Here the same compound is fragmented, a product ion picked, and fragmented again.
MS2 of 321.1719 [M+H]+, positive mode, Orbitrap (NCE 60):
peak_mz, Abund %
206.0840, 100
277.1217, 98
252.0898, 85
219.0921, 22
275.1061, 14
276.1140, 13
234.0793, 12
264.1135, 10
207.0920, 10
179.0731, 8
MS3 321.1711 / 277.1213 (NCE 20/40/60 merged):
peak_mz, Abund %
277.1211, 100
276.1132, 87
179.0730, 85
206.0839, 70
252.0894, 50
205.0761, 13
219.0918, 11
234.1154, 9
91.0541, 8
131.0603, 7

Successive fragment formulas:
C19H21N4O+, minus C2H6N gives C17H15N3O+
1. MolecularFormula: C19H20N4O
2. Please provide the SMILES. CN(C)Cc1ccc(-c2nc3cccc4c3n2CCNC4=O)cc1
